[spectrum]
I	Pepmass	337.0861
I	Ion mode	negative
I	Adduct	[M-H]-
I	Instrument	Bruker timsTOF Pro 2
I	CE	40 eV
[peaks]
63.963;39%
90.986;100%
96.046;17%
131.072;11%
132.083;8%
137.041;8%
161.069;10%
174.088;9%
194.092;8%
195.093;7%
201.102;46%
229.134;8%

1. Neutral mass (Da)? 338.0936
2. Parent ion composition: C15H17N2O5S-
3. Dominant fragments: 201.102 C12H13N2O-, 90.986 C2H3O2S-, 63.963 O2S-
4. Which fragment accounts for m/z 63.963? O2S-
5. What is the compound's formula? C15H18N2O5S
6. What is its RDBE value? 8
7. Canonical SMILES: O=C(O)CN(C(=O)c1cccc(N2CCCS2(=O)=O)c1)C1CC1
